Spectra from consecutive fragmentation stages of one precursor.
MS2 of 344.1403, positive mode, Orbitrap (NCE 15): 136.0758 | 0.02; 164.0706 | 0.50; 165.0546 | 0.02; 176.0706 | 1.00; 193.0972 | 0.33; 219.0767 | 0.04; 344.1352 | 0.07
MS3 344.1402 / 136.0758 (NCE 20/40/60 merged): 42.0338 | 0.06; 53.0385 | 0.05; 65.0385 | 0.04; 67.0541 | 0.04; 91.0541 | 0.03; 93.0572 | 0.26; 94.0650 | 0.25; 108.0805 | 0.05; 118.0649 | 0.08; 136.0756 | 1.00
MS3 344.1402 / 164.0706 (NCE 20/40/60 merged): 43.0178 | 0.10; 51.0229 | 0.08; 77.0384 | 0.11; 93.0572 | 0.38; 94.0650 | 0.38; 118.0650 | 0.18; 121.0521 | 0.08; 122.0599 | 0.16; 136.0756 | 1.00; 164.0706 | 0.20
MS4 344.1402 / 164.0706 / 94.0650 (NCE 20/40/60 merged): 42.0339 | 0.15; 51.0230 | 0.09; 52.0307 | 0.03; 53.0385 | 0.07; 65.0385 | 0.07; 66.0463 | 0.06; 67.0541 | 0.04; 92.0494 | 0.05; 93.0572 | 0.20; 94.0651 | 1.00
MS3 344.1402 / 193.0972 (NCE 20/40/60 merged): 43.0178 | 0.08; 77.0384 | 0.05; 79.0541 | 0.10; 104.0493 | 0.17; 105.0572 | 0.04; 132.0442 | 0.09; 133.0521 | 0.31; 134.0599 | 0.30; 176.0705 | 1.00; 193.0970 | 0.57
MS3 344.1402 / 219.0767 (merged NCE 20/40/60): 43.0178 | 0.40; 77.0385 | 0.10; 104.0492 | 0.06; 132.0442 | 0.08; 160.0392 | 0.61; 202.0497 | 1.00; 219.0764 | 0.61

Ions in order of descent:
C18H19FN3O3+, minus C10H9FN2O2 gives C8H10NO+
C18H19FN3O3+, minus C9H9FN2O gives C9H10NO2+
C18H19FN3O3+, minus C8H6FNO gives C10H13N2O2+
C18H19FN3O3+, minus C7H8FN gives C11H11N2O3+
Which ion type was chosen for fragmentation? [M+H]+. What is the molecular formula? C18H18FN3O3. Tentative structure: Cc1noc(C)c1-c1ccc(CNC(=O)NCc2ccc(F)cc2)o1.
